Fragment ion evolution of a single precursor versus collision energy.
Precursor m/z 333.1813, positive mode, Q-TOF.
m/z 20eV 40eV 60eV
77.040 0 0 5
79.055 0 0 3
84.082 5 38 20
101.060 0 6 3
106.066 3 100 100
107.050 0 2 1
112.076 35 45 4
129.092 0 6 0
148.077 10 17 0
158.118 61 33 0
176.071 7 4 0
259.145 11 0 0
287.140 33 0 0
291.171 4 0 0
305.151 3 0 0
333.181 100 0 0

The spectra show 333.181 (C18H25N2O4+) as the strongest signal at low energy, with 106.066 (C7H8N+) taking its place at high energy.
Identify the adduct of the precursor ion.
[M+H]+
Annotate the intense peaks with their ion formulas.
287.140 C16H19N2O3+, 259.145 C15H19N2O2+, 158.118 C8H16NO2+, 148.077 C9H10NO+, 112.076 C6H10NO+, 106.066 C7H8N+, 84.082 C5H10N+
Which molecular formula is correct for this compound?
C18H24N2O4
Annotated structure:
CCOC(=O)C1CCCN(C(=O)Cc2ccc(NC(C)=O)cc2)C1
